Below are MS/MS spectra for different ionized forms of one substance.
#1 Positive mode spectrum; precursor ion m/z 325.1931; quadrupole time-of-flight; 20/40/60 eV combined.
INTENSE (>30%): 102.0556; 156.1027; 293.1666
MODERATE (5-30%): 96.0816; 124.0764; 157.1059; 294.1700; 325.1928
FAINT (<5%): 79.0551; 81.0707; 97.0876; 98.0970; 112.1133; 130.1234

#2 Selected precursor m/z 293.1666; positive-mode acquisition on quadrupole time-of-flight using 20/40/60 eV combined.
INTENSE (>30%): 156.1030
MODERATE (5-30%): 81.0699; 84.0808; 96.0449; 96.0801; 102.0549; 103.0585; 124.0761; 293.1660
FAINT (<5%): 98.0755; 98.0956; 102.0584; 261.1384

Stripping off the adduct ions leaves 324.1858 from 325.1931 as [M+H]+, 324.1855 from 293.1666 as [M+H-CH3OH]+.
- Assigned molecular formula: C17H25FN2O3
- Major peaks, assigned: from the [M+H-CH3OH]+ precursor, 156.1030 C8H14NO2+, 124.0761 C7H10NO+, 102.0549 C4H8NO2+, 96.0801 C6H10N+, 84.0808 C5H10N+
- In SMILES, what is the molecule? COCC1CCCN(C(=O)NCC(OC)c2ccc(F)cc2)C1
